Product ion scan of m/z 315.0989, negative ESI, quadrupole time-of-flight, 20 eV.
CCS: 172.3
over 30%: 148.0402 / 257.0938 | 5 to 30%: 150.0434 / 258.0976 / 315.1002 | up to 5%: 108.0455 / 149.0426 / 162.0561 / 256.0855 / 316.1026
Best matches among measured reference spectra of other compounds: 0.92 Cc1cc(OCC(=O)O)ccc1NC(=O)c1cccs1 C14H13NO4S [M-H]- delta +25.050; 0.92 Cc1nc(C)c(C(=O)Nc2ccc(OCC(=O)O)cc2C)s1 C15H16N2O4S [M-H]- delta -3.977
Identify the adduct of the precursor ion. [M-H]-
Monoisotopic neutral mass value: 316.1059
Formula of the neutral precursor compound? C16H16N2O5
Key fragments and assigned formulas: 257.0938 C14H13N2O3-; 150.0434 C7H6N2O2-; 148.0402 C8H6NO2-
Which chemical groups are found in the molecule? carboxylic acid, amide, benzene ring
So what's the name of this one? 2-[4-(3-cyclopropyl-1,2-oxazole-5-amido)-3-methylphenoxy]acetic acid
Molecular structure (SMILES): Cc1cc(OCC(=O)O)ccc1NC(=O)c1cc(C2CC2)no1
